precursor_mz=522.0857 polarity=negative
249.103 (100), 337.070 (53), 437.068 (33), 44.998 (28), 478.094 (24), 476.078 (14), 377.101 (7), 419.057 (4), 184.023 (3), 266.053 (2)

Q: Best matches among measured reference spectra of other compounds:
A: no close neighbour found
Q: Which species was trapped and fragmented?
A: [M+HCOO]-
Q: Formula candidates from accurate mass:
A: C12H22Cl2FN9O4S (-0.3 ppm), C22H17F2NO9 (+0.8 ppm), C21H15F4N5O2S (-1.6 ppm), C14H21ClN9O4PS (+2.4 ppm), C13H23ClF3NO12 (+3.0 ppm); 205 CHNOPSFCl formulas within 5 ppm
Q: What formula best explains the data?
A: C21H15F4N5O2S
Q: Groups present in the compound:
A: amide; lactam; aniline nitrogen; nitrile; benzene ring; pyridine; trifluoromethyl
Q: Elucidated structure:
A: CNC(=O)c1ccc(N2C(=S)N(c3cnc(C#N)c(C(F)(F)F)c3)C(=O)C23CCC3)cc1F
Q: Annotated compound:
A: apalutamide
Q: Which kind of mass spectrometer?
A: Orbitrap ID-X
Q: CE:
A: NCE 20
